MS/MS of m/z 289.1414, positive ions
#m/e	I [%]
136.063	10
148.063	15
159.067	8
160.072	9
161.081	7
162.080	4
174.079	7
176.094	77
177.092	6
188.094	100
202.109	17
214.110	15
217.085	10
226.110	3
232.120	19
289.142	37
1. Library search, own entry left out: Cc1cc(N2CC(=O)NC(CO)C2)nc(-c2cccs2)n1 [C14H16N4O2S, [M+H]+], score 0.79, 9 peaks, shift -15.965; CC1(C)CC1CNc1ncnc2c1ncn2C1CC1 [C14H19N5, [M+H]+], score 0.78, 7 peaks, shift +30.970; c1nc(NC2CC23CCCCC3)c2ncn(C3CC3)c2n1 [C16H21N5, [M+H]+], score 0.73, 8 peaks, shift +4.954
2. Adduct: [M+H]+
3. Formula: C13H16N6O2
4. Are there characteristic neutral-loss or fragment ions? 136.063 = protonated adenine
5. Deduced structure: O=C1CN(c2ncnc3c2ncn3C2CC2)CC(CO)N1
6. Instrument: Bruker timsTOF Pro 2
7. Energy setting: 40 eV
8. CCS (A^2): 166.9
